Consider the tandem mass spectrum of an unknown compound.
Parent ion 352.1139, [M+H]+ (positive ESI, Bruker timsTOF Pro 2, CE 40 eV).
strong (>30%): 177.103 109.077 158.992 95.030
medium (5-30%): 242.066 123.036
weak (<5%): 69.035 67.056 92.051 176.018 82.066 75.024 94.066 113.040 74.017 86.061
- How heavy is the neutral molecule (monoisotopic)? 351.1053
- Any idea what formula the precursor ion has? C16H19FN3O3S+
- Which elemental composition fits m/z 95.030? C6H4F+
- Best-fit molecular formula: C16H18FN3O3S
- Which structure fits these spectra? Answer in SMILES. O=S(=O)(NC1(c2noc(C3CC3)n2)CCCC1)c1ccc(F)cc1
